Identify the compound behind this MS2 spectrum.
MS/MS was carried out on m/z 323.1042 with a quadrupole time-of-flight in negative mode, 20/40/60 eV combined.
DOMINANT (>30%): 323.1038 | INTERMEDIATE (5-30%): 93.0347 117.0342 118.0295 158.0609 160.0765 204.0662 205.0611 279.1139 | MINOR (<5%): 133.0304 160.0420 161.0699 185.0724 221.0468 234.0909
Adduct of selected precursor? [M-H]-. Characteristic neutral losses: CO2 (carbon dioxide) to 279.1139. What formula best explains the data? C18H16N2O4. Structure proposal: c1ccc2c(c1)C(NC(=O)c1cccc(N3CCOC3=O)c1)CO2.
